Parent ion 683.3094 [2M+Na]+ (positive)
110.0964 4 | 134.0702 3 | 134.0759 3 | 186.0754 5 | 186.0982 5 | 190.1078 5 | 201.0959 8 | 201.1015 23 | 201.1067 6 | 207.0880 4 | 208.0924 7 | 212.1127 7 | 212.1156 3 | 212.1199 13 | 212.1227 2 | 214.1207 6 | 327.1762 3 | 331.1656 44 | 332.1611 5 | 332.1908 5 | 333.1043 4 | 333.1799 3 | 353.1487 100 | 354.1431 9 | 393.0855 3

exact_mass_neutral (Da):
330.1593
Formula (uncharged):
C19H18N6
Structure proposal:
N#Cc1cccnc1NC1CCc2nnc(Cc3ccccc3)n2C1
Instrument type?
Bruker timsTOF Pro 2
Which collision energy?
60 eV
CCS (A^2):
253.6
